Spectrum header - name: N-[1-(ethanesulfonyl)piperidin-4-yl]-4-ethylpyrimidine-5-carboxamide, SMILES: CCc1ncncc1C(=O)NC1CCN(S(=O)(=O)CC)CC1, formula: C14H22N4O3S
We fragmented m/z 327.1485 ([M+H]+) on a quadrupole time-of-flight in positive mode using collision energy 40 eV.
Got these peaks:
**LOW, below 5%** 82.0670 [C5H8N+] / 122.0278 [C3H8NO2S+]
**MID, 5-30%** 80.0506 [C5H6N+] / 84.0822 [C5H10N+] / 107.0613 [C6H7N2+] / 108.0453 [C6H6NO+] / 176.0757 [C7H14NO2S+]
**HIGH, above 30% of base peak** 135.0564 [C7H7N2O+]
CCS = 174.1
